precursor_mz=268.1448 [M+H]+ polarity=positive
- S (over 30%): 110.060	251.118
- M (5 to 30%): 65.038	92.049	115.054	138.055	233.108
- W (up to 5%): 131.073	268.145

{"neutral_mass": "267.1372", "formula": "C16H17N3O", "fragments": "251.118 C16H15N2O+, 115.054 C9H7+, 92.049 C6H6N+", "smiles": "Cc1cccc(C(=O)NC2Cc3ccccc3C2N)n1", "name": "N-[(1R,2R)-1-amino-2,3-dihydro-1H-inden-2-yl]-6-methylpyridine-2-carboxamide", "instrument": "Orbitrap ID-X", "collision_energy": "NCE 15/20/60 merged"}
